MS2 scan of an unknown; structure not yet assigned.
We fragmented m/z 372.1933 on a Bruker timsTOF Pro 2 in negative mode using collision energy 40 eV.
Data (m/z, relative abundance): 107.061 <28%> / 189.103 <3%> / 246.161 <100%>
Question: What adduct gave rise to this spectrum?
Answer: [M-H]-
Question: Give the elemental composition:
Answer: C20H27N3O4
Question: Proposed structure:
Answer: O=C(CN1CCCCCC1)Nc1cccc(NC(=O)C2(C(=O)O)CCC2)c1
